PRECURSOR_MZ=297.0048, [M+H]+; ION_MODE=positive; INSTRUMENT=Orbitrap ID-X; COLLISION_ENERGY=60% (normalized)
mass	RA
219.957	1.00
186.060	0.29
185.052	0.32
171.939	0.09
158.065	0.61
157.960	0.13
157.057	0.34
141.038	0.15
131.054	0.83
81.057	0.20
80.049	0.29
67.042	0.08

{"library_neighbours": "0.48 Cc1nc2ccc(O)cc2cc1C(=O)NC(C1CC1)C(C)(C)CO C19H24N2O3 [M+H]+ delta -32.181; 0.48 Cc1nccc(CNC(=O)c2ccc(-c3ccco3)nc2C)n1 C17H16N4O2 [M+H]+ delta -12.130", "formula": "C9H11BrF2N2O2", "smiles": "COC(=O)c1cc(Br)cn1CC(F)(F)CN"}
